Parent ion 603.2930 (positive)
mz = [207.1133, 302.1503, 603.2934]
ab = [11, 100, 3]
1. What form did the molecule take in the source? [2M+H]+
2. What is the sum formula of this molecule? C16H19N3O3
3. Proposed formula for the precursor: C32H39N6O6+
4. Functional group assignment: amide; secondary amine; pyridine; piperazine; furan
5. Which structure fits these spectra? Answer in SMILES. CC1CN(C(=O)c2ccc(Cn3ccccc3=O)o2)CCN1
6. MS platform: Bruker timsTOF Pro 2
7. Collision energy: 20 eV
8. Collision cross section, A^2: 244.4
